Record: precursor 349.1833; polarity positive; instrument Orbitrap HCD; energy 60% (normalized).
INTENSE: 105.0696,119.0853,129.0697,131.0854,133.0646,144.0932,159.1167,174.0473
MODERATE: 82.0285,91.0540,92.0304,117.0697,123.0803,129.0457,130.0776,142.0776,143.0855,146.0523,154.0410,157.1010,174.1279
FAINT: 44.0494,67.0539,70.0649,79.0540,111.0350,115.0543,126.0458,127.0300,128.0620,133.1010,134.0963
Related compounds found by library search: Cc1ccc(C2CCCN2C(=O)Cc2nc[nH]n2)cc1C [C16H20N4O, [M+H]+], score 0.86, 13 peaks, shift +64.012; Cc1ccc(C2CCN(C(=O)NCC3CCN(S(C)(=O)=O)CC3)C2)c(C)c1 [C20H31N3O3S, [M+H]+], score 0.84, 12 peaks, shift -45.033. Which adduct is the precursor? [M+H]+. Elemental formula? C18H22F2N4O. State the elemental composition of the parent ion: C18H23F2N4O+. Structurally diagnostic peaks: 91.0540 = benzyl/tropylium. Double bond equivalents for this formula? 9. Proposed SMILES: Cc1cc(C)cc(C2CCN(C(=O)Nc3cnn(CC(F)F)c3)C2)c1.
